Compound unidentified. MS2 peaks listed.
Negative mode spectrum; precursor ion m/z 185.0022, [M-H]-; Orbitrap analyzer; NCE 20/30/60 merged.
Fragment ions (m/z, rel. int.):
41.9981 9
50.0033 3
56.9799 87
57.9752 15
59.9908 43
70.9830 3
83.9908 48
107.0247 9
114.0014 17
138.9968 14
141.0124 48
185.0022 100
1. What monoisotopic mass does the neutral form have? 186.0099
2. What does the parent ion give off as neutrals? CO2 (carbon dioxide) to 141.0124, CH2O2 (formic acid (or H2O + CO)) to 138.9968
3. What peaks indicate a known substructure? 41.9981 = cyanate
4. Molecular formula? C6H6N2O3S
5. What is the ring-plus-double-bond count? 5
6. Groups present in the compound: carboxylic acid; amide; thiazole
7. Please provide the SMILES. O=C(O)CNC(=O)c1cscn1
